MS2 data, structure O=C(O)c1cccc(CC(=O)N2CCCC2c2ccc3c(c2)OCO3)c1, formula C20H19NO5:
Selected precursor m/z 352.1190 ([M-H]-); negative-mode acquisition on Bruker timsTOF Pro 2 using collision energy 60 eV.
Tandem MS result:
{"ions": [[77.0389, 13, "C6H5-"], [91.0187, 13, "C6H3O-"], [91.0547, 17, "C7H7-"], [93.0335, 40, "C6H5O-"], [106.0434, 12, "C7H6O-"], [117.0357, 100, "C8H5O-"], [118.0301, 15, "C7H4NO-"], [119.0516, 39, "C8H7O-"], [131.0389, 13, "C8H5NO-"], [131.0515, 29, "C9H7O-"], [132.0587, 17, "C9H8O-"], [133.0662, 58, "C9H9O-"], [134.0614, 37, "C8H8NO-"], [145.0648, 19], [146.0597, 12], [147.0466, 13, "C9H7O2-"], [160.0407, 13, "C9H6NO2-"], [160.0524, 36], [160.0767, 62, "C10H10NO-"], [162.0918, 13]]}
